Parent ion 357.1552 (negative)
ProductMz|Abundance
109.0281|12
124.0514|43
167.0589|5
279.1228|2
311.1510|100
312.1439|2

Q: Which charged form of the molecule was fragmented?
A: [M+HCOO]-
Q: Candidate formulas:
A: C10H25FN6S2 (+1.2 ppm), C13H25FO7 (-4.6 ppm), C17H20N4O2 (-5.2 ppm); 30 CHNOPSFCl formulas within 10 ppm
Q: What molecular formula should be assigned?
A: C17H20N4O2
Q: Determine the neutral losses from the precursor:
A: CH2O2 (formic acid from the adduct) to 311.1510
Q: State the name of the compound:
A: 1-(1-cyclopropyl-2-phenylethyl)-3-(4-methoxypyrimidin-5-yl)urea
Q: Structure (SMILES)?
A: COc1ncncc1NC(=O)NC(Cc1ccccc1)C1CC1
Q: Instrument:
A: Bruker timsTOF Pro 2
Q: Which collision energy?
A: 20 eV
Q: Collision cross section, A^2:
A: 260.3
